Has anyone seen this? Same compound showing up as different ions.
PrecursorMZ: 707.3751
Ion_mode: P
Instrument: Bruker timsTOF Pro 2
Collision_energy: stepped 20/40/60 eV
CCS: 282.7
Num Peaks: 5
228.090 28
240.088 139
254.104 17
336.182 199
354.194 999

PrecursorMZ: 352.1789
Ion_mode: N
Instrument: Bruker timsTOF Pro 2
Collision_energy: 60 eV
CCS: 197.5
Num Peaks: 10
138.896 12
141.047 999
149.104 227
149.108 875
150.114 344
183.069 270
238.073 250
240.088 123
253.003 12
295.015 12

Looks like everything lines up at 353.1839 from 707.3751 as [2M+H]+, 353.1862 from 352.1789 as [M-H]- neutral.
{"formula": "C19H23N5O2", "fragments": "from the [M-H]- precursor, 240.088 C12H10N5O-, 238.073 C12H8N5O-, 183.069 C10H7N4-", "smiles": "O=c1[nH]c(NCC(O)C2CCCCC2)nc2c1cnn2-c1ccccc1"}
